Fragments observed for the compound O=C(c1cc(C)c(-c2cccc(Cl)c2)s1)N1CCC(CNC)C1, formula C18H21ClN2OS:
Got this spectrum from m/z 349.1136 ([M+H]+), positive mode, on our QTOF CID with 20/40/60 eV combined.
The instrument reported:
127.0556;3, 128.0628;5, 141.1029;10, 163.0319;36, 171.0272;5, 172.0342;3, 234.9991;100, 349.1138;32
